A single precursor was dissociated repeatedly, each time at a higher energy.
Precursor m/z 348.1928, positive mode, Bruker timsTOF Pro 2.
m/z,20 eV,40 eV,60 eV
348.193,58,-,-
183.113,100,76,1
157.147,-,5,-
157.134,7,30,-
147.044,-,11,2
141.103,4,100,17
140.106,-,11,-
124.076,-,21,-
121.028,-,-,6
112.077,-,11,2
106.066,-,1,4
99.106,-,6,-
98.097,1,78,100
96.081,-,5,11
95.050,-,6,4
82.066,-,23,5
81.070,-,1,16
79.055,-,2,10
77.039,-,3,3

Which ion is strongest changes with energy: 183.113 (C9H15N2O2+) at the low end, 98.097 (C6H12N+) at the high end.
Q: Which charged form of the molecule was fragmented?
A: [M+H]+
Q: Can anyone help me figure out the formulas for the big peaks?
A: 183.113 C9H15N2O2+, 157.134 C8H17N2O+, 147.044 C9H7O2+, 141.103 C7H13N2O+, 124.076 C7H10NO+, 112.077 C6H10NO+, 98.097 C6H12N+, 96.081 C6H10N+
Q: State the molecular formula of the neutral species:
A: C18H25N3O4
Q: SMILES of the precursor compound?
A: CC(=O)NCC1CCN(C(=O)NCC2COc3ccccc3O2)CC1
